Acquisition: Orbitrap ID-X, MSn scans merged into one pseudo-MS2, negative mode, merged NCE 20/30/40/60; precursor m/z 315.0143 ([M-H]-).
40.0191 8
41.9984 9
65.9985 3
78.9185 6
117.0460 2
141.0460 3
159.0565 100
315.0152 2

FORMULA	C15H13BrN2O
DIAGNOSTIC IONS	78.9185 = bromide, 41.9984 = cyanate
SMILES	CC1(c2ccc(Br)cc2)NC(=O)c2ccccc2N1
